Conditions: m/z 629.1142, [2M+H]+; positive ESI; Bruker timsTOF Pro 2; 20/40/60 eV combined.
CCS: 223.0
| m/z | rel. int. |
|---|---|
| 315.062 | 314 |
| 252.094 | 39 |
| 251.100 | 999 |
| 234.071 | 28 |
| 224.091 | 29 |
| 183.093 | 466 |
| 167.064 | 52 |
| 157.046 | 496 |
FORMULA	C13H12F2N2O3S
PRECURSOR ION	C26H25F4N4O6S2+
FRAGMENTS	157.046 C8H7F2O+
SMILES	Cc1cnc(S(=O)(=O)Cc2ccc(OC(F)F)cc2)nc1
